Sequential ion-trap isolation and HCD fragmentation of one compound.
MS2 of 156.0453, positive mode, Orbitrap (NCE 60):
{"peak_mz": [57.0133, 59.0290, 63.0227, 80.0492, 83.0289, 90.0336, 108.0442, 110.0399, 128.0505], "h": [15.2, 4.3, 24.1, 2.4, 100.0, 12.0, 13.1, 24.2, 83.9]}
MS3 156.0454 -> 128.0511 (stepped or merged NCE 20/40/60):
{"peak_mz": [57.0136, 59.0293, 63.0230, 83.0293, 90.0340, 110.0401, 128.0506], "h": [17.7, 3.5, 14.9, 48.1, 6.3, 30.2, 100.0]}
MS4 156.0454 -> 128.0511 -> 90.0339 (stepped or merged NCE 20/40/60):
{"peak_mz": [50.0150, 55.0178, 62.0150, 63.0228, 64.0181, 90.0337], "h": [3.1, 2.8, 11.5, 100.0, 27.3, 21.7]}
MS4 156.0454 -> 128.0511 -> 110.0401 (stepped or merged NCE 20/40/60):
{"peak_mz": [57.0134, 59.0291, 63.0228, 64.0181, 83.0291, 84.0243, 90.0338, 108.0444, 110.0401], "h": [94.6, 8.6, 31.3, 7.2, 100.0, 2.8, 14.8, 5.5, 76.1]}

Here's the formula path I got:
C7H7FNO2+ -(CO)-> C6H7FNO+ -(FH3O)-> C6H4N+
C7H7FNO2+ -(CO)-> C6H7FNO+ -(H2O)-> C6H5FN+
1. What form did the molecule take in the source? [M+H]+
2. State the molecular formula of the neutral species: C7H6FNO2
3. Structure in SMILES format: O=C(O)Cc1ccc(F)cn1
4. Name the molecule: 2-(5-FLUOROPYRIDIN-2-YL)ACETIC ACID
